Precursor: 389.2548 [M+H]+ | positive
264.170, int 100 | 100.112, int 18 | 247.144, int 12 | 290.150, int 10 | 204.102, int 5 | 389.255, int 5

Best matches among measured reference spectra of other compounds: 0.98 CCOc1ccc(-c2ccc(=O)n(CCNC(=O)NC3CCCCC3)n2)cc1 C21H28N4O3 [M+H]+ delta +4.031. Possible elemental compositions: C21H32N4O3 (+0.2 ppm), C16H33ClN8O (+2.4 ppm), C15H33N8O2P (+2.9 ppm); 20 CHNOPSFCl formulas within 5 ppm. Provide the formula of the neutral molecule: C21H32N4O3. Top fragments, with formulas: 290.150 C15H20N3O3+; 264.170 C14H22N3O2+; 247.144 C14H19N2O2+; 204.102 C12H14NO2+; 100.112 C6H14N+. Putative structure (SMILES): CC(C)(C)C(=O)Nc1ccc(C(=O)NCCNC(=O)NC2CCCCC2)cc1. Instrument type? Orbitrap ID-X. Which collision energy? NCE 15.
